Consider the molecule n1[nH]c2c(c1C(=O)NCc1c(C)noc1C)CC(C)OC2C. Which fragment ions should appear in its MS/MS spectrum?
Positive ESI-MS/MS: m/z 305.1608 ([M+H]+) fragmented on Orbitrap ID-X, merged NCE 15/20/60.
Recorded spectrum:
<peaks>
{42.034, 5} C2H4N+
{43.018, 8} C2H3O+
{53.039, 3} C4H5+
{67.018, 9} C4H3O+
{68.049, 81} C4H6N+
{82.065, 3} C5H8N+
{98.060, 2} C5H8NO+
{110.060, 100} C6H8NO+
{135.055, 23} C7H7N2O+
{153.066, 16} C7H9N2O2+
{179.082, 3} C9H11N2O2+
{196.108, 47} C9H14N3O2+
{197.093, 49}
{208.109, 29} C10H14N3O2+
{305.161, 14} C15H21N4O3+
</peaks>
